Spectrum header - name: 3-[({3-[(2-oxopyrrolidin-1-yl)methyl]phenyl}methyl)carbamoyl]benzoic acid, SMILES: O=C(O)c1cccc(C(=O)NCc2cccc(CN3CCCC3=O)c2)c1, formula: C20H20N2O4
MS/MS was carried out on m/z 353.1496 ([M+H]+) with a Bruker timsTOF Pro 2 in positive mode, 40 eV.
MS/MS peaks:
[105.070 100] C8H9+, [149.024 36] C8H5O3+, [252.102 14] C16H14NO2+, [133.029 12] C8H5O2+, [186.092 8] C12H12NO+, [188.108 6] C12H14NO+, [79.054 5] C6H7+, [121.028 4] C7H5O2+
Ion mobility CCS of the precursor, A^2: 175.2
